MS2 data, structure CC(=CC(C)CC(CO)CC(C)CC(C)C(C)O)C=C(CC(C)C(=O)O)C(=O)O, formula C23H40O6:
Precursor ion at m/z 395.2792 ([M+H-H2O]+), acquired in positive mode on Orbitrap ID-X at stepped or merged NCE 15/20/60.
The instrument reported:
- Strong (over 30%): 55.054 [C4H7+], 81.070 [C6H9+], 177.164 [C13H21+], 341.247 [C23H33O2+], 359.258 [C23H35O3+], 377.268 [C23H37O4+]
- Medium (5 to 30%): 67.054 [C5H7+], 69.070 [C5H9+], 93.070 [C7H9+], 95.085 [C7H11+], 107.085 [C8H11+], 109.101 [C8H13+]
